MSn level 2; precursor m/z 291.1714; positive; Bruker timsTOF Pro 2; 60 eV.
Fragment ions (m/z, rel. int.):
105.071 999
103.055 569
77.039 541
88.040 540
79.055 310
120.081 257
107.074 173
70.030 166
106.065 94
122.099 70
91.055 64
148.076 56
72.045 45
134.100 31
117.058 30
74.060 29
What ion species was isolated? [M+H]+
So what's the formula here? C16H22N2O3
Which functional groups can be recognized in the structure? amide, benzene ring
Give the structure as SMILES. Cc1c(C)cccc1NC(=O)C(=O)N1CCOCCC1C
